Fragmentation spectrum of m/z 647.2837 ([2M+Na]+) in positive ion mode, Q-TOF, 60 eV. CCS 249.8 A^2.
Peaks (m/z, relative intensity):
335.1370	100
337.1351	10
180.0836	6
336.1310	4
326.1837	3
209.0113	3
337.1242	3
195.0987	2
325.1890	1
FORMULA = C18H20N2O3
SMILES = COc1ccnc(C(=O)N2CC(c3ccccc3)OCC2C)c1
